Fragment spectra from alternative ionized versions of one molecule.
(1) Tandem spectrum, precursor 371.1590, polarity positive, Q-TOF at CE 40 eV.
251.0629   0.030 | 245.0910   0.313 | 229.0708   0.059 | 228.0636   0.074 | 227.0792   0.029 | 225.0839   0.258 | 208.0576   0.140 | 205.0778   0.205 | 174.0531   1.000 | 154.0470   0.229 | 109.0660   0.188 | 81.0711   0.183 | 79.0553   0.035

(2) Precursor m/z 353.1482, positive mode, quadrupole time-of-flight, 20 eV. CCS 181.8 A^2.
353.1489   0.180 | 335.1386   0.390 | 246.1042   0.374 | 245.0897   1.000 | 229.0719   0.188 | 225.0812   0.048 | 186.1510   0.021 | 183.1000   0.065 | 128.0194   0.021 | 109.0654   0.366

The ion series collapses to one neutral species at 370.1517 from 371.1590 as [M+H]+; 370.1515 from 353.1482 as [M+H-H2O]+.
1. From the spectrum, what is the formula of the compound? C18H21F3N2O3
2. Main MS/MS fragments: from the [M+H]+ precursor, 245.0910 C13H13N2O3+; 228.0636 C11H9F3NO+; 225.0839 C11H11F2N2O+; 174.0531 C8H7F3N+; 81.0711 C6H9+
3. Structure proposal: O=C(CC1(O)CCCC1)NC1CCN(c2ccccc2C(F)(F)F)C1=O
4. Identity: 2-(1-hydroxycyclopentyl)-N-{2-oxo-1-[2-(trifluoromethyl)phenyl]pyrrolidin-3-yl}acetamide
